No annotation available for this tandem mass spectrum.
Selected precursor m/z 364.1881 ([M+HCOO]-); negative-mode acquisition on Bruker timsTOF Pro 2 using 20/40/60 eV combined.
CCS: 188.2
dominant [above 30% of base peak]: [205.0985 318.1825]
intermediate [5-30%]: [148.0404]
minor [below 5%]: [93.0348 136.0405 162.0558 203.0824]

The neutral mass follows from [M+HCOO]- as 364.1881 - 44.9982 = 319.1899 Da.
Taking C17H25N3O3 from the 16 candidates at 10 ppm (+1.0 ppm error, RDBE 7).
Fragment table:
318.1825 C17H24N3O3-, loss of formic acid from the adduct (CH2O2)
205.0985 C11H13N2O2-, loss of C7H13NO3
203.0824 C11H11N2O2-, loss of C7H15NO3
148.0404 C8H6NO2-, loss of C10H20N2O3
93.0348 C6H5O-, loss of C12H21N3O4
Annotation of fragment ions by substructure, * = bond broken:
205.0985 *N1CCN(C(=O)c2cccc(O)c2)CC1
203.0824 *N1CCN(C(=O)c2cccc(O)c2)CC1
93.0348 *c1cccc(O)c1
These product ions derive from C1CN(C(=O)c2cccc(O)c2)CCN1C(=O)NCC(C)(C)C, molecular formula C17H25N3O3.
